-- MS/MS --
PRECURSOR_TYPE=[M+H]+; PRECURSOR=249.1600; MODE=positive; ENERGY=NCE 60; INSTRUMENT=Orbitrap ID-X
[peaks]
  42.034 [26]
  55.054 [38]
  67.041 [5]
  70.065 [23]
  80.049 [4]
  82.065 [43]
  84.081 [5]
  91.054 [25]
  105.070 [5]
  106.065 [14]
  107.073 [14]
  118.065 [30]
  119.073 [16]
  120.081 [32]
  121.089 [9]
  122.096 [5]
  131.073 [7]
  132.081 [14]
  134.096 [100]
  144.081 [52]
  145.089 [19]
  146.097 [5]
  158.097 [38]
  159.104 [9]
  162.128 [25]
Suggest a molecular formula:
C14H20N2O2
Enter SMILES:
CCC1CN(C)c2ccccc2CN1CC(=O)O
